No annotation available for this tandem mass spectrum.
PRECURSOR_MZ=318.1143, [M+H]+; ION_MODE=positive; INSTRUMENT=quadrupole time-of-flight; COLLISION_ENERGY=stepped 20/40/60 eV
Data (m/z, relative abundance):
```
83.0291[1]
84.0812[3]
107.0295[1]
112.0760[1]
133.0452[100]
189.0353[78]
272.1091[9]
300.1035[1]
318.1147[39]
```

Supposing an [M+H]+ ion, M works out to 318.1143 - 1.0073 = 317.1070 Da.
Within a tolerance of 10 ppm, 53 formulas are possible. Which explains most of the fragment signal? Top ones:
C14H17F2NO5 -1.4 ppm, 100%
C17H16FNO4 +2.2 ppm, 100%
C10H13F2N7O3 +7.0 ppm, 100%
Peak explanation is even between C17H16FNO4 and C14H17F2NO5. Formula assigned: C17H16FNO4 (+2.2 ppm, RDBE 10).
What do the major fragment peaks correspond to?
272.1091 C16H15FNO2+, loss of formic acid (or H2O + CO) (CH2O2)
189.0353 C11H6FO2+, loss of C6H11NO2
133.0452 C9H6F+, loss of C8H11NO4
Interpreted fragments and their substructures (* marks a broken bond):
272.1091 *C1(C)CCN(C(=O)c2ccc(-c3ccc(F)cc3)o2)C1
189.0353 *C(=O)c1ccc(-c2ccc(F)cc2)o1
The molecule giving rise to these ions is CC1(C(=O)O)CCN(C(=O)c2ccc(-c3ccc(F)cc3)o2)C1 (C17H16FNO4).
